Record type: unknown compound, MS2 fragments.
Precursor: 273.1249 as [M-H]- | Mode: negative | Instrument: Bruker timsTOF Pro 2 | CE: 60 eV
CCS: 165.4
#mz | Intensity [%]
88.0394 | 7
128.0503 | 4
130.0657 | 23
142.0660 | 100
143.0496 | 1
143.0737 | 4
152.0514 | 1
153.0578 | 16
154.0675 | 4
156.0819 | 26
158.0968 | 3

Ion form [M-H]-; neutral M computed as 273.1249 + 1.0073 = 274.1322.
The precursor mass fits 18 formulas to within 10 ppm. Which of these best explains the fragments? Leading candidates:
C8H18N8OS -0.9 ppm, 67%
C15H18N2O3 +1.6 ppm, 100%
C9H19N6O2P +5.3 ppm, 98%
C8H15FN8O2 +7.2 ppm, 100%
C13H15FN6 -7.5 ppm, 96%
Tie-break: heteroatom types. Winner C15H18N2O3 (+1.6 ppm, RDBE 8); runner-up C8H15FN8O2 needs more element kinds.
Explained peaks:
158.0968 C11H12N-, loss of C4H5NO3
156.0819 C11H10N-, loss of C4H7NO3
154.0675 C11H8N-, loss of C4H9NO3
143.0737 C10H9N-, loss of C5H8NO3
142.0660 C10H8N-, loss of C5H9NO3
130.0657 C9H8N-, loss of C6H9NO3
128.0503 C9H6N-, loss of C6H11NO3
88.0394 C3H6NO2-, loss of C12H11NO
Fragments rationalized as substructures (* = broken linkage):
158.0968 *CCc1cn(C)c2ccccc12
156.0819 *CCc1cn(C)c2ccccc12
143.0737 *Cc1cn(C)c2ccccc12
142.0660 *Cc1cn(C)c2ccccc12
Final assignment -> 3-[3-(1-methyl-1H-indol-3-yl)propanamido]propanoic acid, C15H18N2O3, Cn1cc(CCC(=O)NCCC(=O)O)c2ccccc21
